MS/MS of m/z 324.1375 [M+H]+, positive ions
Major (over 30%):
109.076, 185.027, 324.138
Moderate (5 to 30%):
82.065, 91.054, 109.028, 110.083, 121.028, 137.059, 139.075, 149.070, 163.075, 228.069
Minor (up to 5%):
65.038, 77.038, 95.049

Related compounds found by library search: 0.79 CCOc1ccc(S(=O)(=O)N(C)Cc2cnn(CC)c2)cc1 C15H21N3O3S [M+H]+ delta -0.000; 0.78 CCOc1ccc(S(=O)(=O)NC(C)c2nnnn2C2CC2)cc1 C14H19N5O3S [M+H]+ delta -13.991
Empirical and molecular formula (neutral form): C15H21N3O3S
Main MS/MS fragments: 228.069 C10H14NO3S+, 185.027 C8H9O3S+, 110.083 C6H10N2+, 109.076 C6H9N2+, 95.049 C6H7O+, 91.054 C7H7+, 77.038 C6H5+, 65.038 C5H5+
Top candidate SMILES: CCOc1ccc(S(=O)(=O)N(C)Cc2cnn(C)c2C)cc1
Instrument: Orbitrap ID-X
CE: NCE 20/30/60 merged
